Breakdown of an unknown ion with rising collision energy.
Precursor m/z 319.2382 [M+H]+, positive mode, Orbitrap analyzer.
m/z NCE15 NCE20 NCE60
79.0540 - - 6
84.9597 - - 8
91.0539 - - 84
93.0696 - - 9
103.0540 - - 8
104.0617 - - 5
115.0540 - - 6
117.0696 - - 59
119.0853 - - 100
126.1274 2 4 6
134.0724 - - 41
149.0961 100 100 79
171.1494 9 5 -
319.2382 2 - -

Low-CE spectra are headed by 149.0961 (C10H13O+); high-CE spectra are headed by 119.0853 (C9H11+).
Q: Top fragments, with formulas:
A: 149.0961 C10H13O+, 134.0724 C9H10O+, 119.0853 C9H11+, 117.0696 C9H9+, 91.0539 C7H7+
Q: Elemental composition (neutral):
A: C19H30N2O2
Q: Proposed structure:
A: C(=O)(NC(C)c1cc(C)ccc1OC)C(N)CC1CCCCC1
